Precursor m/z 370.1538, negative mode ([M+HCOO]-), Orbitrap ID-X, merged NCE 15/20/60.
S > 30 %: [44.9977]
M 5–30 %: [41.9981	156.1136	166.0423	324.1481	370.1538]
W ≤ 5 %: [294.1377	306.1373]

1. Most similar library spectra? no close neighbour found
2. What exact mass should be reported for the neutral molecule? 325.1557
3. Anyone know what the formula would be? C16H24ClN3O2
4. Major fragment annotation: 324.1481 C16H23ClN3O2-, 166.0423 C9H9ClN-, 156.1136 C7H14N3O-
5. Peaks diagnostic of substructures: 41.9981 = cyanate
6. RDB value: 6
7. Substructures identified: alcohol; primary amine; urea; benzene ring; aryl chloride
8. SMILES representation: NC1CCCC1CNC(=O)NCC(CO)c1ccc(Cl)cc1
